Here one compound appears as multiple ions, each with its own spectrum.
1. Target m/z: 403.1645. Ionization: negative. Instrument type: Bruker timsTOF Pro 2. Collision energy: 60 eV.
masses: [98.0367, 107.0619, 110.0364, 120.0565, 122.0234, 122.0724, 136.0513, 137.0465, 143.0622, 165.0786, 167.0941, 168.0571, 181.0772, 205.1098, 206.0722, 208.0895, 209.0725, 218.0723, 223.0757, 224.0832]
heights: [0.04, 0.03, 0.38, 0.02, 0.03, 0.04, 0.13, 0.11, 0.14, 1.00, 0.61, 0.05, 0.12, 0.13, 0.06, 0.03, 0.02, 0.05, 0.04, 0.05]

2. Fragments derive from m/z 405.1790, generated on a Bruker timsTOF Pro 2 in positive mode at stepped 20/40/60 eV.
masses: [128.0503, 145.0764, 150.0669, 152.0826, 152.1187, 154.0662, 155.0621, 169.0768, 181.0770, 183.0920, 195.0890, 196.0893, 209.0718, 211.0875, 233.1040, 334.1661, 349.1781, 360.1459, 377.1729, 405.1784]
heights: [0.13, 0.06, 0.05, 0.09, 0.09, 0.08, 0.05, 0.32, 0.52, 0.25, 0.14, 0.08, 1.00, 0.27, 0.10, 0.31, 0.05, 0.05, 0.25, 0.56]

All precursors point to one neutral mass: 404.1718 from 403.1645 as [M-H]-, 404.1717 from 405.1790 as [M+H]+.
Formula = C20H20N8O2
Fragments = from the [M-H]- precursor, 167.0941 C7H11N4O-, 165.0786 C7H9N4O-, 137.0465 C5H5N4O-, 136.0513 C6H6N3O-, 110.0364 C4H4N3O-
Smiles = Cc1c(C(=O)N2CCCC(c3nc(=O)[nH][nH]3)C2)nnn1-c1cccc2cccnc12
